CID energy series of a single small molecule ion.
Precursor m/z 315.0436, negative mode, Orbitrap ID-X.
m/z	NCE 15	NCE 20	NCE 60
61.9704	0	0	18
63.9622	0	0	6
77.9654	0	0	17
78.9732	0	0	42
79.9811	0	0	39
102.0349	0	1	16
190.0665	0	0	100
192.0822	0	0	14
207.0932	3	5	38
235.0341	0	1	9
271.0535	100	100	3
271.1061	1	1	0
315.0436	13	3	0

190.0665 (C14H8N-) becomes the base peak at high energy, while 271.0535 (C14H11N2O2S-) holds that role at low energy.
- By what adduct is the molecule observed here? [M-H]-
- What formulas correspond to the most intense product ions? 271.0535 C14H11N2O2S-; 207.0932 C14H11N2-; 192.0822 C14H10N-; 190.0665 C14H8N-; 102.0349 C7H4N-; 61.9704 NOS-
- What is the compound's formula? C15H12N2O4S
- Candidate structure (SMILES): CN(C1=NS(=O)(=O)c2ccccc21)c1ccccc1C(=O)O
